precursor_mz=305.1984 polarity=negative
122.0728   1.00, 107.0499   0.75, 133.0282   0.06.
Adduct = [M-H]-
Formula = C16H26N4O2
Groups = urea; pyrimidine
Smiles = CCCN(CC1CCCCO1)C(=O)Nc1cnc(CC)nc1
Instrument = Bruker timsTOF Pro 2
Collision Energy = 60 eV
Ccs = 183.5
